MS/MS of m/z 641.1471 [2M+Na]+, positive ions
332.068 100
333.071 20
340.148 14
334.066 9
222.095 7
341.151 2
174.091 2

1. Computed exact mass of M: 309.0783
2. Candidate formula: C13H15N3O4S
3. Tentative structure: COc1csc(C(=O)N2CCOCC2c2nnc(C)o2)c1
4. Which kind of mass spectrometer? Bruker timsTOF Pro 2
5. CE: 40 eV
6. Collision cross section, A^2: 245.3
